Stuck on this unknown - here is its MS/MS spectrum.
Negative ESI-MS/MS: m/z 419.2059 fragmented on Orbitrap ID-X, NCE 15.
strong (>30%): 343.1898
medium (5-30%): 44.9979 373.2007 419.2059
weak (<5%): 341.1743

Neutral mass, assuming [M+HCOO]-: 419.2059 - 44.9982 = 374.2077 Da.
Within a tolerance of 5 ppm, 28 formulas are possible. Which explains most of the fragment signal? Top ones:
C17H31ClN4O3 -2.1 ppm, 100%
C12H28F2N6O5 -3.3 ppm, 100%
C20H32F2O2S -3.8 ppm, 100%
C10H31ClN10OS -3.9 ppm, 100%
C22H30O5 -4.3 ppm, 100%
Candidate C22H30O5 preferred (-4.3 ppm, RDBE 8); candidates such as C17H31ClN4O3 achieve the same coverage only with more heteroatom kinds.
Consistent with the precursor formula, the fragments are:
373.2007 C22H29O5-, loss of formic acid from the adduct (CH2O2)
343.1898 C21H27O4-, loss of C2H4O3
Q: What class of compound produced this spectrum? Steroids and steroid derivatives / Hydroxysteroids
Name: methylprednisolone; Formula: C22H30O5; SMILES: CC1CC2C(C(O)CC3(C)C2CCC3(O)C(=O)CO)C2(C)C=CC(=O)C=C12
